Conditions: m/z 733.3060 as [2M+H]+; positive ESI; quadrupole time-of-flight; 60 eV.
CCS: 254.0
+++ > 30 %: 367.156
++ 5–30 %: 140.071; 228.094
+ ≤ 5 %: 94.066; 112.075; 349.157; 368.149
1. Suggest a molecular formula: C20H19FN4O2
2. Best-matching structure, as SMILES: CN1CCC(C(=O)Nc2ccc(-c3nc4cc(F)ccc4[nH]3)cc2)CC1=O
3. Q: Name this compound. N-[4-(5-fluoro-1H-1,3-benzodiazol-2-yl)phenyl]-1-methyl-2-oxopiperidine-4-carboxamide
